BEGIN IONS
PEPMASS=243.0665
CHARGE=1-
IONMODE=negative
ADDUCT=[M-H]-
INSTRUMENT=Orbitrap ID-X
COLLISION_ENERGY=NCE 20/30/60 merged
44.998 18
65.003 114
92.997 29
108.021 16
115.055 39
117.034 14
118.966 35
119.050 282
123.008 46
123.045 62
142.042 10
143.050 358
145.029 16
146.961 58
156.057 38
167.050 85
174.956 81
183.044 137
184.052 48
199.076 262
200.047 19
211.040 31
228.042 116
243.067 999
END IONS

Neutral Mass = 244.0736
Precursor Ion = C14H11O4-
Fragments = 228.042 C13H8O4-; 199.076 C13H11O2-; 184.052 C12H8O2-; 183.044 C12H7O2-; 167.050 C12H7O-; 123.045 C7H7O2-; 119.050 C8H7O-; 65.003 C4HO-
Neutral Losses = CH3 (a methyl radical) to 228.042
Formula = C14H12O4
Rdbe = 9
Class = Phenylpropanoids and polyketides > Kavalactones
Np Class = Shikimates and Phenylpropanoids > Styrylpyrones > Kavalactones and derivatives
Groups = phenol, methoxy, benzene ring
Smiles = COc1cc(C=Cc2ccc(O)cc2)oc(=O)c1
Name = 6-[2-(4-Hydroxyphenyl)ethenyl]-4-methoxypyran-2-one
Main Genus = Alpinia
